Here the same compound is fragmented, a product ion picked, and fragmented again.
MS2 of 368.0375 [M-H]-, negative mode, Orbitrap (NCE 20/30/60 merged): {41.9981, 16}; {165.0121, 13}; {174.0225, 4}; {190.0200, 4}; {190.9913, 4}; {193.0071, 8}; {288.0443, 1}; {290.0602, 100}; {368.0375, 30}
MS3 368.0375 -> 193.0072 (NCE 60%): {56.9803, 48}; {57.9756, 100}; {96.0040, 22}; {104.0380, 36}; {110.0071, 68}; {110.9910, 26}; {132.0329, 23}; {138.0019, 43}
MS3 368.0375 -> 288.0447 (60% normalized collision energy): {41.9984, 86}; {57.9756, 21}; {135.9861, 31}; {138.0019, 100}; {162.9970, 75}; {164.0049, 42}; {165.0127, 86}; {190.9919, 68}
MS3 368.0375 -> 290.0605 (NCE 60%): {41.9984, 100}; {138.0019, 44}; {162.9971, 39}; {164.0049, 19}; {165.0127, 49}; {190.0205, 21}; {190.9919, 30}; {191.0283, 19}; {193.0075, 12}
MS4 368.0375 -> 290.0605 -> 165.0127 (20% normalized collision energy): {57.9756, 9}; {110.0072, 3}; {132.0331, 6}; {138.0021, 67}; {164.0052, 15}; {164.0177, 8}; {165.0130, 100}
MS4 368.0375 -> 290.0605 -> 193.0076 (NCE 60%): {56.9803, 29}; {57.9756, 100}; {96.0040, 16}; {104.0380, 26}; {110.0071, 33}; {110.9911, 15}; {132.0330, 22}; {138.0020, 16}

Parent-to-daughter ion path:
C14H14N3O5S2- -(C6H9NO3S)-> C8H5N2O2S-
C14H14N3O5S2- -(CH4O2S)-> C13H10N3O3S-
C14H14N3O5S2- -(CH2O2S)-> C13H12N3O3S- -(C6H7NO2)-> C7H5N2OS-
C14H14N3O5S2- -(CH2O2S)-> C13H12N3O3S- -(C5H7NO)-> C8H5N2O2S-
Formula: C14H15N3O5S2
Smiles: CS(=O)(=O)N1CCCC1C(=O)Nc1nc2cc3c(cc2s1)OCO3
